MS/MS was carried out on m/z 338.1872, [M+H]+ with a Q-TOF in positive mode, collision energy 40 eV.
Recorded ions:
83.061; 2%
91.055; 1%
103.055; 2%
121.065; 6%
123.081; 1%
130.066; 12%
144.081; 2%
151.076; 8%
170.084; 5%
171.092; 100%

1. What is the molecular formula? C20H23N3O2
2. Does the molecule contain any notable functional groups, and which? methoxy, secondary amine, benzene ring, imidazole
3. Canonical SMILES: COc1ccc(OC)c(CNC(c2ccccc2)c2nccn2C)c1
